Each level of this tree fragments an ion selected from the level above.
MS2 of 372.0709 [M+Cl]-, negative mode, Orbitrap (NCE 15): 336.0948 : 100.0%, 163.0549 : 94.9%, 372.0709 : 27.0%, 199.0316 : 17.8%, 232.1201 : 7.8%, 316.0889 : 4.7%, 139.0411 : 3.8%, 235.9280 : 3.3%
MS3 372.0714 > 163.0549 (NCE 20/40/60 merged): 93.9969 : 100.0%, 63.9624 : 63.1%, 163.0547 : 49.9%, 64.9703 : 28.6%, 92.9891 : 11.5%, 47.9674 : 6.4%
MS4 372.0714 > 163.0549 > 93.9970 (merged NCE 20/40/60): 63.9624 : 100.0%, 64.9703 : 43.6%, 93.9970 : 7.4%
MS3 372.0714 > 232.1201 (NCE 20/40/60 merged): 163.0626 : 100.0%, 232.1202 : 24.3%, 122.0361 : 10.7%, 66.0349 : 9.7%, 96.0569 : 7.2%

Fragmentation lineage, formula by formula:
C11H17ClF2N5O3S- -(C6H6ClF2N3O)-> C5H11N2O2S- -(C4H7N)-> CH4NO2S-
1. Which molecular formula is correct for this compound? C11H17F2N5O3S
2. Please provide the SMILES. S(=O)(=O)(NC)C1CCN(C(=O)Nc2cnn(C)c2C(F)F)C1
